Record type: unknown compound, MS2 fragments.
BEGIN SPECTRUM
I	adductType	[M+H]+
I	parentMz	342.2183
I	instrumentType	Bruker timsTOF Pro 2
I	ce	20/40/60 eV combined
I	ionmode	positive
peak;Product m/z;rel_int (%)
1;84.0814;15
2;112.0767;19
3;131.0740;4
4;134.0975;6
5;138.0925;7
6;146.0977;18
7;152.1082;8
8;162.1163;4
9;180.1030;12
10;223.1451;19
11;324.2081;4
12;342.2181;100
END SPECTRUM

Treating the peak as [M+H]+ leaves a neutral of 342.2183 - 1.0073 = 341.2110 Da.
30 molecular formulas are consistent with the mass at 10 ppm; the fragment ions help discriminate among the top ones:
C17H28FN3O3 -1.3 ppm, 97%
C20H27N3O2 +2.0 ppm, 100%
C17H31N3O2S -7.8 ppm, 97%
Fragment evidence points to C20H27N3O2; deviation +2.0 ppm, 9 rings plus double bonds.
Annotated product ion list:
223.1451 C12H19N2O2+, loss of C8H9N
180.1030 C10H14NO2+, loss of C10H14N2
146.0977 C10H12N+, loss of C10H16N2O2
112.0767 C6H10NO+, loss of C14H18N2O
84.0814 C5H10N+, loss of C15H18N2O2; tetrahydropyridinium (piperidine type)
These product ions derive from CN1CCN(C(=O)C2CCCN(C(=O)C3CC3)C2)Cc2ccccc21, molecular formula C20H27N3O2.
